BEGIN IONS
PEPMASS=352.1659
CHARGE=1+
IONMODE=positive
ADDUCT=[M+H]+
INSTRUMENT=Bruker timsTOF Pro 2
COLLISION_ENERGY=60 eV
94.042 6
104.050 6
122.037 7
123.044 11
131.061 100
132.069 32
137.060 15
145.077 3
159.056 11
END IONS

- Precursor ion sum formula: C20H22N3O3+
- Note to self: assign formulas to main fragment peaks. 137.060 C8H9O2+, 132.069 C8H8N2+, 131.061 C8H7N2+
- What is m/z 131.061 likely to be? C8H7N2+
- Mass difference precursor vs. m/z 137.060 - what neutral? C12H13N3O
- Composition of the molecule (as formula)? C20H21N3O3
- RDBE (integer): 12
- SMILES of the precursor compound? n1cccc2c(CC(=O)N(Cc3ccc(O)c(OC)c3)C3CC3)c[nH]c12
